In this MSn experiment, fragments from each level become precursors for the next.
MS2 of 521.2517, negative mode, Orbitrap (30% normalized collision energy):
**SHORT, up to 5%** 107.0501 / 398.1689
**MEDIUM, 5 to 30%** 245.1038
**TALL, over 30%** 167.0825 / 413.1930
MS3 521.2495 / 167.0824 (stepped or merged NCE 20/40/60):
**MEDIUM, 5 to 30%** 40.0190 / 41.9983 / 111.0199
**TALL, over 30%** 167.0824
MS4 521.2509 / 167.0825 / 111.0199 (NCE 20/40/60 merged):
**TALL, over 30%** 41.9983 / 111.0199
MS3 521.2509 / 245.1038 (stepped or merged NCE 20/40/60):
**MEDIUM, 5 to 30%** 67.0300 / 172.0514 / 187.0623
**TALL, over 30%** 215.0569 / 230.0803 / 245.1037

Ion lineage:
C27H33N6O5-, minus C19H22N4O3 gives C8H11N2O2-, minus C4H8 gives C4H3N2O2-
C27H33N6O5-, minus C15H20N2O3 gives C12H13N4O2-
Question: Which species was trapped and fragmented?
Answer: [M-H]-
Question: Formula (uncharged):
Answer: C27H34N6O5
Question: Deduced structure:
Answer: COc1cc2nc(N3CCN(C(=O)OCc4ccccc4)C(C(=O)NC(C)(C)C)C3)nc(N)c2cc1OC
